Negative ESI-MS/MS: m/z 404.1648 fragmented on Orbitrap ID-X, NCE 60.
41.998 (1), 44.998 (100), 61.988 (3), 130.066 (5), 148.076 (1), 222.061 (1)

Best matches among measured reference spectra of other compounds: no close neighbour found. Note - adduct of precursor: [M+HCOO]-. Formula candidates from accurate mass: C19H25N3O2S (-0.4 ppm), C12H28ClFN5O2P (+3.6 ppm), C16H23F6NO (-5.0 ppm); 31 CHNOPSFCl formulas within 5 ppm. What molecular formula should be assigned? C19H25N3O2S. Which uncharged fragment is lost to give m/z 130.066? C11H18N2O4S. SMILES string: CC(C)(C)c1nc(CCNC(=O)NC2c3ccccc3CC2O)cs1.
